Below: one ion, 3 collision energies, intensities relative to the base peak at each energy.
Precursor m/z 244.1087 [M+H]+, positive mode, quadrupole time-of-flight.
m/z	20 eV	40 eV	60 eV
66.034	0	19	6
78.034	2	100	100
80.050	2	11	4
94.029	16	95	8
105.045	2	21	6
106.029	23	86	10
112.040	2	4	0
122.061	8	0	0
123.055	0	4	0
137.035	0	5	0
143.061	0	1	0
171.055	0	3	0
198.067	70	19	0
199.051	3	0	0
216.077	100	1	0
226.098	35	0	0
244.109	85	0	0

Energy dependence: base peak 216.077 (C11H10N3O2+) at low CE -> 78.034 (C5H4N+) at high CE.
{"fragments": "226.098 C13H12N3O+, 216.077 C11H10N3O2+, 198.067 C11H8N3O+, 106.029 C6H4NO+, 105.045 C6H5N2+, 94.029 C5H4NO+, 80.050 C5H6N+, 78.034 C5H4N+", "formula": "C13H13N3O2", "smiles": "CCOc1cccc(NC(=O)c2cccnc2)n1"}
